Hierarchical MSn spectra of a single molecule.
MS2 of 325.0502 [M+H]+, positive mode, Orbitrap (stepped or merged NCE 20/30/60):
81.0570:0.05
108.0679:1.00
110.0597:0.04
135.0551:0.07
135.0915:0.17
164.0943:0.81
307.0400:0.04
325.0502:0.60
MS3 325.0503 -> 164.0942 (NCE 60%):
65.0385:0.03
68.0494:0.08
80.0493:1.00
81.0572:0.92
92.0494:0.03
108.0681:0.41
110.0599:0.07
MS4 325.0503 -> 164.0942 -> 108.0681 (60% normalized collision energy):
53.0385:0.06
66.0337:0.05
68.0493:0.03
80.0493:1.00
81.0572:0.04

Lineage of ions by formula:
C15H15Cl2N2O2+ -(C6H3Cl2O)-> C9H12N2O+ -(C3H4O)-> C6H8N2+
Elemental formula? C15H14Cl2N2O2. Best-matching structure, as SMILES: c1(OC(C)C(=O)Nc2cc(C)ccn2)ccc(Cl)cc1Cl.
